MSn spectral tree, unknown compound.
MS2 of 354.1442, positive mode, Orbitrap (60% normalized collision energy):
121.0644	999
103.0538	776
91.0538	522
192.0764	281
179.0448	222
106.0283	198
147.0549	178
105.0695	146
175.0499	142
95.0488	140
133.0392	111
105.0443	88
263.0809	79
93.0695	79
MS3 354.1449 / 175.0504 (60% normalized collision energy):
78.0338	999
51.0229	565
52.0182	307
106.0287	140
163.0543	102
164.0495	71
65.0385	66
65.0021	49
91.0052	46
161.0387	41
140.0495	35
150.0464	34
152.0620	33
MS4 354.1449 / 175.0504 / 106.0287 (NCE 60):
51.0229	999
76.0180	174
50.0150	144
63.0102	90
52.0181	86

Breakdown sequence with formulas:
C19H20N3O4+, minus C10H13NO2 gives C9H7N2O2+
- Which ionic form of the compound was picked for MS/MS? [M+H]+
- Give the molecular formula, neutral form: C19H19N3O4
- Candidate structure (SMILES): COC(=O)C(Cc1ccccc1)NC(=O)c1cc(C)nc2onc(C)c12
